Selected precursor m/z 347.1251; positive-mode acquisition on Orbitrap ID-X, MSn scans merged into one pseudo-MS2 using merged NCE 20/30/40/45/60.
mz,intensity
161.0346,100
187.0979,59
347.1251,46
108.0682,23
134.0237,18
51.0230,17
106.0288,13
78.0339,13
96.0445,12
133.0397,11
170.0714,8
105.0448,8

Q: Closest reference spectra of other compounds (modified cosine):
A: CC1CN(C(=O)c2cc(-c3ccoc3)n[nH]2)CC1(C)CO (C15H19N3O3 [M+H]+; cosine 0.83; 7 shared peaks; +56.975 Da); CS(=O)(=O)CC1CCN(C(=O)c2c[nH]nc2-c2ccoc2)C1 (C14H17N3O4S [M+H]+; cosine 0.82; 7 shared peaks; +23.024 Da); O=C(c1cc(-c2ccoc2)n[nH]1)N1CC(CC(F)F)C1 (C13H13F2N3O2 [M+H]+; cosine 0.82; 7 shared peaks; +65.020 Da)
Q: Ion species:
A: [M+H]+
Q: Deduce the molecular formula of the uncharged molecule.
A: C18H14N6O2
Q: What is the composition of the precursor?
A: C18H15N6O2+
Q: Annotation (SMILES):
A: O=C(Nc1ccc(Nc2ncccn2)cc1)c1cn[nH]c1-c1ccco1
Q: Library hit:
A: 5-(furan-2-yl)-N-{4-[(pyrimidin-2-yl)amino]phenyl}-1H-pyrazole-4-carboxamide
